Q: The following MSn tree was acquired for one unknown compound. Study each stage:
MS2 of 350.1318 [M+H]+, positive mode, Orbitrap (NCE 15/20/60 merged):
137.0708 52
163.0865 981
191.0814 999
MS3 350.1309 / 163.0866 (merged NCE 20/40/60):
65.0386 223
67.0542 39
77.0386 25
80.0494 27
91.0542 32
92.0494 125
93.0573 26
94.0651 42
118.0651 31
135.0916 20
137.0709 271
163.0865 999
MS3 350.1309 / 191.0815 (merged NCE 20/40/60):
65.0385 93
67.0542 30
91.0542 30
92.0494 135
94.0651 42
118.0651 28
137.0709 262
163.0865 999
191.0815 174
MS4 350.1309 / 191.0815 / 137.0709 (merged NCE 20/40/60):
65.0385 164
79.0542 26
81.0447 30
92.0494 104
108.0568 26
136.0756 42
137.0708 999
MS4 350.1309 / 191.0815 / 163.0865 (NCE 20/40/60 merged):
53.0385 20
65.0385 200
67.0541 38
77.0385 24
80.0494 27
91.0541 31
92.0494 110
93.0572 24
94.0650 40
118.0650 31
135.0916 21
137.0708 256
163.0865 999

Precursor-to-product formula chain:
C17H18F2N3O3+, minus C8H7F2NO2 gives C9H11N2O+
C17H18F2N3O3+, minus C7H7F2NO gives C10H11N2O2+, minus C3H2O gives C7H9N2O+
C17H18F2N3O3+, minus C7H7F2NO gives C10H11N2O2+, minus CO gives C9H11N2O+
Molecular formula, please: C17H17F2N3O3
Proposed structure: CC(C(=O)Nc1cccc(OC(F)F)c1)n1nc2c(cc1=O)CCC2
